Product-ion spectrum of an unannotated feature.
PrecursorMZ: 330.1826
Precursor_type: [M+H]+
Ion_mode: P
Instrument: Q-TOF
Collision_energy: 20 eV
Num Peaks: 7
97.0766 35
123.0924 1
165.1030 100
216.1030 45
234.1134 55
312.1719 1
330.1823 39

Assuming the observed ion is [M+H]+, M is 330.1826 - 1.0073 = 329.1753 Da.
Mass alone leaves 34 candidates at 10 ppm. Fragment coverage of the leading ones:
C11H23N9OS +2.1 ppm, 100%
C18H23N3O3 +4.2 ppm, 100%
C13H24ClN7O +6.8 ppm, 100%
C12H24N7O2P +7.3 ppm, 100%
Result: C18H23N3O3 (+4.2 ppm, RDBE 9). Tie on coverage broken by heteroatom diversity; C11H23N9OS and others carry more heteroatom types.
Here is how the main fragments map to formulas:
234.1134 C13H16NO3+, loss of C5H8N2
216.1030 C13H14NO2+, loss of C5H10N2O
165.1030 C9H13N2O+, loss of C9H11NO2
97.0766 C5H9N2+, loss of C13H15NO3
Fragment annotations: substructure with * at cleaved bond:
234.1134 *C(C)CC(=O)Nc1cc(C(=O)O)c(C)cc1C
216.1030 *C(=O)c1cc(NC(=O)CC(*)C)c(C)cc1C
165.1030 *C(=O)CC(C)n1nc(C)cc1C
97.0766 *n1nc(C)cc1C
Answer: 5-[3-(3,5-dimethyl-1H-pyrazol-1-yl)butanamido]-2,4-dimethylbenzoic acid; C18H23N3O3; Cc1cc(C)c(NC(=O)CC(C)n2nc(C)cc2C)cc1C(=O)O
